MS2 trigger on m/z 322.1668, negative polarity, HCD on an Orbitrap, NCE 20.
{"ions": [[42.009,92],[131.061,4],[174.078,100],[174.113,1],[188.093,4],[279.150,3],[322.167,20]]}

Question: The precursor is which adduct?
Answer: [M-H]-
Question: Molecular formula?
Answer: C18H21N5O
Question: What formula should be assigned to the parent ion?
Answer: C18H20N5O-
Question: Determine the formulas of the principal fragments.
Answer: 188.093 C9H10N5-; 174.078 C8H8N5-
Question: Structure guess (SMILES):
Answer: c1(C)ccc(-n2nnnc2NCC(O)c2cc(C)cc(C)c2)cc1
